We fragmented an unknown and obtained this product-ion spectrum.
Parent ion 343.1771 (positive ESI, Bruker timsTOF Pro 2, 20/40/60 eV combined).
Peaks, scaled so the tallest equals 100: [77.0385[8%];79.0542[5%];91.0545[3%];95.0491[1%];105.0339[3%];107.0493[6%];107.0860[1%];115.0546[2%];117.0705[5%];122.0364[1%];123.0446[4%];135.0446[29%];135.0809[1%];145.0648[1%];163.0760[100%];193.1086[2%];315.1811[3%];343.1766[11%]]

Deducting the [M+H]+ adduct from the precursor gives 343.1771 - 1.0073 = 342.1698 Da.
Of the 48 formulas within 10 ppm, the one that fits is C18H22N4O3 (+1.8 ppm, RDBE 10).
Formulas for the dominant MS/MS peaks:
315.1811 C17H23N4O2+, loss of carbon monoxide (CO)
163.0760 C10H11O2+, loss of C8H12N4O
135.0446 C8H7O2+, loss of C10H16N4O
123.0446 C7H7O2+, loss of C11H16N4O
117.0705 C9H9+, loss of C9H14N4O3
107.0493 C7H7O+, loss of C11H16N4O2
91.0545 C7H7+, loss of C11H16N4O3; benzyl/tropylium
79.0542 C6H7+, loss of C12H16N4O3
77.0385 C6H5+, loss of C12H18N4O3; phenyl
Structural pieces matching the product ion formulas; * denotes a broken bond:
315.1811 *CN(CCN(*)c1cnn(C)c1)Cc1cccc2c1OCCCO2
163.0760 *Cc1cccc2c1OCCCO2
Candidate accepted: Cn1cc(N2CCN(Cc3cccc4c3OCCCO4)CC2=O)cn1, C18H22N4O3.
